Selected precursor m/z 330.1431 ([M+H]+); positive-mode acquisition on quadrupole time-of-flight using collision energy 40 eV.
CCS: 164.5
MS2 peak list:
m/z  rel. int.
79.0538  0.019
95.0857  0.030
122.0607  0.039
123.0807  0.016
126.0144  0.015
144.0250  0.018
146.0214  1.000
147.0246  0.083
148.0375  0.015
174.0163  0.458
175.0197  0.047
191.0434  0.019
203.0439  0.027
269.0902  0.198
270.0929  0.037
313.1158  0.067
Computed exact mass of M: 329.1351
Give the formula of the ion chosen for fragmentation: C15H19F3N3O2+
Q: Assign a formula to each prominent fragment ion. 313.1158 C15H16F3N2O2+; 269.0902 C13H12F3N2O+; 174.0163 C7H3F3NO+; 146.0214 C6H3F3N+; 95.0857 C7H11+
Write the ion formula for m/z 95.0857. C7H11+
Neutral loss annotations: H3N (ammonia) to 313.1158
Which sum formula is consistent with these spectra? C15H18F3N3O2
What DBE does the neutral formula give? 7
Structural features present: amide, pyridine, trifluoromethyl
Structure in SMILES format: NC(=O)CC1CCCN(C(=O)c2ncccc2C(F)(F)F)CC1
